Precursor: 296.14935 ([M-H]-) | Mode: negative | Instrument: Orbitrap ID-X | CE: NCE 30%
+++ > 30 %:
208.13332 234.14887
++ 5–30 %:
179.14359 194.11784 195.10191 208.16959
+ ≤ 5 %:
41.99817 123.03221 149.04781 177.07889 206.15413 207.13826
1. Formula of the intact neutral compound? C15H23NO5
2. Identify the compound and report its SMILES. CCCCCCC1=C(C)C(=O)N(C(C(=O)O)C(C)O)C1=O
